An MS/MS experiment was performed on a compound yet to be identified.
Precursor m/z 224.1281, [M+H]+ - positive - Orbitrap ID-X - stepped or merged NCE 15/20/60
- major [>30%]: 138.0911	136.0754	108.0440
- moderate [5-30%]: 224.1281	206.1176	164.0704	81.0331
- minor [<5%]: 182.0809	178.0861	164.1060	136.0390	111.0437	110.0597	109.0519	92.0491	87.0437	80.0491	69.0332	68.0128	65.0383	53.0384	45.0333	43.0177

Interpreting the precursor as [M+H]+ gives M = 224.1281 - 1.0073, i.e. 223.1208 Da.
A 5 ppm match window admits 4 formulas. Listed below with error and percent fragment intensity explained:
C12H17NO3 -0.1 ppm, 100%
C7H18ClN5O +3.7 ppm, 31%
C6H18N5O2P +4.5 ppm, 45%
The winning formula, C12H17NO3, shows a -0.1 ppm deviation and RDBE 5.
Explaining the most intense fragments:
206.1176 C12H16NO2+, loss of water (H2O)
164.0704 C9H10NO2+, loss of C3H8O
138.0911 C8H12NO+, loss of C4H6O2
136.0754 C8H10NO+, loss of C4H8O2
110.0597 C6H8NO+, loss of C6H10O2
108.0440 C6H6NO+, loss of C6H12O2
Matched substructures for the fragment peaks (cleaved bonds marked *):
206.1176 *C(C)CC(=O)Nc1ccc(OCC)cc1
164.0704 *C(=O)Nc1ccc(OCC)cc1
138.0911 *Nc1ccc(OCC)cc1
136.0754 *Nc1ccc(OCC)cc1
The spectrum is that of Bucetin, C12H17NO3, SMILES CCOc1ccc(NC(=O)CC(C)O)cc1.
What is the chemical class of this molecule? Benzene and substituted derivatives / Anilides
